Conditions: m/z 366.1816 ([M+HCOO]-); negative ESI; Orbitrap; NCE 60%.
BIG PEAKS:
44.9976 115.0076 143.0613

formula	C20H23N3O
fragments	143.0613 C9H7N2-
